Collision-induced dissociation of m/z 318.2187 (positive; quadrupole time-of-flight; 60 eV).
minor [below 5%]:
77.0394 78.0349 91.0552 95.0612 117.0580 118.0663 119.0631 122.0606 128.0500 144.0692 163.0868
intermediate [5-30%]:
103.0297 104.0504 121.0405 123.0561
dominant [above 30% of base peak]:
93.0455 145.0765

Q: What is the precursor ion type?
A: [M+H]+
Q: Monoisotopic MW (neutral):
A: 317.2103
Q: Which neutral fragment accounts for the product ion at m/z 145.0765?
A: C9H19NO2
Q: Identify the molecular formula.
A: C18H27N3O2
Q: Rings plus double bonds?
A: 7
Q: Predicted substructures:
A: amide, aniline nitrogen, pyridine, pyrrolidine
Q: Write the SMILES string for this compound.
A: CCOC1CC2(CCN(C(=O)c3cccnc3NC(C)C)C2)C1
